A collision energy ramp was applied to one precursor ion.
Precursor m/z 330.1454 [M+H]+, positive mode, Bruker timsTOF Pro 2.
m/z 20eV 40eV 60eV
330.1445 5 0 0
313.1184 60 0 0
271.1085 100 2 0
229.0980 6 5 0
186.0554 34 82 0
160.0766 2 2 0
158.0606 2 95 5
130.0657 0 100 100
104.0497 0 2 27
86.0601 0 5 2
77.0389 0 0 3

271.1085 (C15H15N2O3+) dominates at low energy and 130.0657 (C9H8N+) at high energy.
{"fragments": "313.1184 C17H17N2O4+, 271.1085 C15H15N2O3+, 186.0554 C11H8NO2+, 158.0606 C10H8NO+, 130.0657 C9H8N+", "formula": "C17H19N3O4", "smiles": "Cc1nc(-c2ccccc2)oc1C(=O)N1CCOCC1CC(N)=O", "name": "2-[4-(4-methyl-2-phenyl-1,3-oxazole-5-carbonyl)morpholin-3-yl]acetamide"}
